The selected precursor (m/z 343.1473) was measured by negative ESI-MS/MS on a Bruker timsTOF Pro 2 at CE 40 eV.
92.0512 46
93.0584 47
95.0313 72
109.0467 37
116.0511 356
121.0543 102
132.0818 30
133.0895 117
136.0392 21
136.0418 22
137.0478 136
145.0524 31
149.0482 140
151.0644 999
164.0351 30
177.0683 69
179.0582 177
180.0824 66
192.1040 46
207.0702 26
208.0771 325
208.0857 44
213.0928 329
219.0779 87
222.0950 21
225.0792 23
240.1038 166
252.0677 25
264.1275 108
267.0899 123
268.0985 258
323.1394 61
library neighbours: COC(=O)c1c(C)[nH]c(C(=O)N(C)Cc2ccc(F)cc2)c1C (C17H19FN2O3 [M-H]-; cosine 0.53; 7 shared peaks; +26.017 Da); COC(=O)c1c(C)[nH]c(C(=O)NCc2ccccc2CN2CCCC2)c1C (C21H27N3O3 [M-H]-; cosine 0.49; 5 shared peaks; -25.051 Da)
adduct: [M-H]-
neutral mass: 344.1536
formula: C19H21FN2O3
groups: ester, amide, methoxy, benzene ring, aryl fluoride
smiles: COC(=O)c1c(C)[nH]c(C(=O)N(Cc2ccccc2F)C2CC2)c1C
